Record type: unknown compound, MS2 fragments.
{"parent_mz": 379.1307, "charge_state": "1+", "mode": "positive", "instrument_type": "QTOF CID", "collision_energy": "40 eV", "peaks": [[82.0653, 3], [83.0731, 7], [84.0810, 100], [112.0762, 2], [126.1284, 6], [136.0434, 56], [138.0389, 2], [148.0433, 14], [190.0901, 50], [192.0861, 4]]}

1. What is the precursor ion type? [M+H]+
2. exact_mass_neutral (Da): 378.1225
3. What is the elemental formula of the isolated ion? C16H22F3N2O3S+
4. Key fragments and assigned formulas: 190.0901 C8H16NO2S+, 148.0433 C5H10NO2S+, 136.0434 C4H10NO2S+, 84.0810 C5H10N+, 83.0731 C5H9N+
5. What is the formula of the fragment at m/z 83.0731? C5H9N+
6. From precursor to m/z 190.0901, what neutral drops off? C8H6F3NO
7. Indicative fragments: 84.0810 = tetrahydropyridinium (piperidine type)
8. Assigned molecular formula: C16H21F3N2O3S
9. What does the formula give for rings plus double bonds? 6
10. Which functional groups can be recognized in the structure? amide; sulfonamide; benzene ring; piperidine; trifluoromethyl
11. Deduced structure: C1CC(C(=O)Nc2cccc(C(F)(F)F)c2)CN(S(=O)(=O)CCC)C1
